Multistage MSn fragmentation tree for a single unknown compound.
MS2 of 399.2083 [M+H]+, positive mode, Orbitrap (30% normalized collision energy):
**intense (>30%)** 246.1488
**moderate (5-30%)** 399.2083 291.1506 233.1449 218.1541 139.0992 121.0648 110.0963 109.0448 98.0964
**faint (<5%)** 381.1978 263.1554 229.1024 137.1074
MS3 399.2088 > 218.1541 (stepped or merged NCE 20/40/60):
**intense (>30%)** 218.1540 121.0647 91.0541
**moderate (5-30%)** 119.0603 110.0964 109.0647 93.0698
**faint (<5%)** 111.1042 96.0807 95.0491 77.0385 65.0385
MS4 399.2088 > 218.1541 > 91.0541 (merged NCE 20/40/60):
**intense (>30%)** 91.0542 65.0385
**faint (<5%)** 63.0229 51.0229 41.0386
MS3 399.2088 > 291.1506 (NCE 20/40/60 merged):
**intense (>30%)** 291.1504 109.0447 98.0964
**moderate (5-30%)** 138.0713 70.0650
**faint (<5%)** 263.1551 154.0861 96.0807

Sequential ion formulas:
C23H28FN2O3+ -(C9H8FNO2)-> C14H20NO+ -(C7H13NO)-> C7H7+
C23H28FN2O3+ -(C7H8O)-> C16H20FN2O2+
Question: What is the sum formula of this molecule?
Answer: C23H27FN2O3
Question: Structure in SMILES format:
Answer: Cc1cccc(OCC(=O)N2CCCC(C)(C(=O)NCc3cccc(F)c3)C2)c1
Question: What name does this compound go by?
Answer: N-[(3-FLUOROPHENYL)METHYL]-3-METHYL-1-[2-(3-METHYLPHENOXY)ACETYL]PIPERIDINE-3-CARBOXAMIDE
